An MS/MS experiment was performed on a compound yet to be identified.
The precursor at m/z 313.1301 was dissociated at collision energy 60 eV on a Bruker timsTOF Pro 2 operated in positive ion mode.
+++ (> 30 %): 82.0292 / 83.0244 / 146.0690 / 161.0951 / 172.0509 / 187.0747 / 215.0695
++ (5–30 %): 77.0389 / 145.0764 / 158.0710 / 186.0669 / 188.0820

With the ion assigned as [M+H]+, the free molecule has mass 313.1301 - 1.0073 = 312.1228.
Even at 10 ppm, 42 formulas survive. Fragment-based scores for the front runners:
C16H16N4O3 +1.9 ppm, 100%
C10H17N8O2P +5.2 ppm, 100%
C9H13FN10O2 +6.8 ppm, 100%
C14H15F3N4O +9.7 ppm, 93%
Parsimony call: C16H16N4O3 (+1.9 ppm, RDBE 11) beats C10H17N8O2P, which covers the fragments equally but needs more heteroatom kinds.
Working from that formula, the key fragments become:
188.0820 C10H10N3O+, loss of C6H7NO2
186.0669 C10H8N3O+, loss of C6H9NO2
158.0710 C9H8N3+, loss of C7H9NO3
145.0764 C9H9N2+, loss of C7H8N2O3
83.0244 C3H3N2O+, loss of C13H14N2O2
82.0292 C4H4NO+, loss of C12H13N3O2
77.0389 C6H5+, loss of C10H12N4O3; phenyl
Structural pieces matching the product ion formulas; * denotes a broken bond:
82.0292 *c1cc(C)no1
77.0389 *c1cccc(*)c1
The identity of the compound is COc1cccc(-c2cc(NC(=O)c3cc(C)no3)n(C)n2)c1, formula C16H16N4O3.
